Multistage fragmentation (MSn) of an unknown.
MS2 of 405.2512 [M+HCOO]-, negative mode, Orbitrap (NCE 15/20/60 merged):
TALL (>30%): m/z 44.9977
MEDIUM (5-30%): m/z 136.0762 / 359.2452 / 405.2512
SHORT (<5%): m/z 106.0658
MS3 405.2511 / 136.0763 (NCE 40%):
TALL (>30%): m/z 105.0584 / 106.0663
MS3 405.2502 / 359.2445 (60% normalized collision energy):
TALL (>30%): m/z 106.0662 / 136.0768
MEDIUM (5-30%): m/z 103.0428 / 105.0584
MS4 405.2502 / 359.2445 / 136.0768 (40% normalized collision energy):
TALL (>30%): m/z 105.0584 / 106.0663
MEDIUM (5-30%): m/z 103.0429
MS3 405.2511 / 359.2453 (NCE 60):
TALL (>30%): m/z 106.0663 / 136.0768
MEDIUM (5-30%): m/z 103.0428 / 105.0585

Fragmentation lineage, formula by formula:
C21H33N4O4-, minus C13H23N3O3 gives C8H10NO-
C21H33N4O4-, minus CH2O2 gives C20H31N4O2-, minus C12H21N3O gives C8H10NO-
State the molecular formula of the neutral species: C20H32N4O2
Which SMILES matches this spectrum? COCc1cccc(NC(=O)NC2CCN(C3CCN(C)CC3)CC2)c1
